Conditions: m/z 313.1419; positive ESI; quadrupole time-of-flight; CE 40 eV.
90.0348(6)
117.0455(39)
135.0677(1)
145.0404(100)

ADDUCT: [M+H]+
FORMULA: C15H16N6O2
PRECURSOR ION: C15H17N6O2+
FRAGMENTS: 145.0404 C8H5N2O+, 117.0455 C7H5N2+
RDBE: 11
GROUPS: amide, methoxy, benzene ring, pyrrolidine, pyrazole
SMILES: c1n[nH]c(C2CC(OC)CN2C(=O)c2cccc3[nH]ncc23)n1
